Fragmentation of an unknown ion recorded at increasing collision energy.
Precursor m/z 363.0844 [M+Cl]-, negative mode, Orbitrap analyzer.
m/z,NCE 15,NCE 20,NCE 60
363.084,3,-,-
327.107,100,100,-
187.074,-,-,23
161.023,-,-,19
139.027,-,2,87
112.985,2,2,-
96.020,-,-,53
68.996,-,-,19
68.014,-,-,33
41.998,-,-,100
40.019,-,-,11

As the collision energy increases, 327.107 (C14H14F3N4O2-) gives way to 41.998 (CNO-) as the dominant ion.
Question: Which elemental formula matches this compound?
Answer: C14H15F3N4O2
Question: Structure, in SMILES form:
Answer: CC(C)(C(=O)NCc1n[nH]c(=O)[nH]1)c1cccc(C(F)(F)F)c1
